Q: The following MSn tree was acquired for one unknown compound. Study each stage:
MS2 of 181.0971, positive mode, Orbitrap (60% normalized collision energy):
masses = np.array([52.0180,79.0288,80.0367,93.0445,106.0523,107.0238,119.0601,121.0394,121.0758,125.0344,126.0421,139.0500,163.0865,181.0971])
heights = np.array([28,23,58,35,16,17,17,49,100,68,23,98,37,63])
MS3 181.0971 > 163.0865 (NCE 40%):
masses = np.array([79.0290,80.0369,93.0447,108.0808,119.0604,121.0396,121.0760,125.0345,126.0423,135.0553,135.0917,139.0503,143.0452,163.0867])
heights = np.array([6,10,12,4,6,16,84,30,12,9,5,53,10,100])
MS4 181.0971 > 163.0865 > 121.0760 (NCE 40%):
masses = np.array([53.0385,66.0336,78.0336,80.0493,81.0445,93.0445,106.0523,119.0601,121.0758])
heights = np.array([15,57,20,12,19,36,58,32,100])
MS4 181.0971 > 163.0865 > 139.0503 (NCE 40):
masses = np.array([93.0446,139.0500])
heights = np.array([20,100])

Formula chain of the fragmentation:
C9H13N2O2+ -(H2O)-> C9H11N2O+ -(C2H2O)-> C7H9N2+
Ionized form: [M+H]+. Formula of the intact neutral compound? C9H12N2O2. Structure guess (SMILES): CC1CCCc2nc(C(=O)O)cn21.
